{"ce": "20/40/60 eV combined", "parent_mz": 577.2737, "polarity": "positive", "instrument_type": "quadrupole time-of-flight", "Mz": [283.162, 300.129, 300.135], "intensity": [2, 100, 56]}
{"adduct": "[2M+Na]+", "formula": "C14H19N3O3"}
